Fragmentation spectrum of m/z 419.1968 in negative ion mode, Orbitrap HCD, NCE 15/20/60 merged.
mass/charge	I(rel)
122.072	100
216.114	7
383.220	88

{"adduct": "[M+Cl]-", "neutral_mass": "384.2274", "formula": "C20H28N6O2", "precursor_ion": "C20H28ClN6O2-", "rdbe": "10", "smiles": "CC1Cc2c(C(=O)N3CCC(n4nnc5c4CCCC5)CC3)n[nH]c2C(C)O1"}
